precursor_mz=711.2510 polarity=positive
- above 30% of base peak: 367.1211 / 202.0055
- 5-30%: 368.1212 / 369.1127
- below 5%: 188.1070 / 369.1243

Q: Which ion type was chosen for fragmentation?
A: [2M+Na]+
Q: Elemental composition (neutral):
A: C17H20N4O2S
Q: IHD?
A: 10
Q: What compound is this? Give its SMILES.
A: CC(Cc1ccc(O)cc1)N(C)C(=O)NCc1cn2ccsc2n1
Q: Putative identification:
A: 1-[1-(4-hydroxyphenyl)propan-2-yl]-3-({imidazo[2,1-b][1,3]thiazol-6-yl}methyl)-1-methylurea
Q: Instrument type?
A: Bruker timsTOF Pro 2
Q: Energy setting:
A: 60 eV
Q: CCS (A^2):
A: 247.6
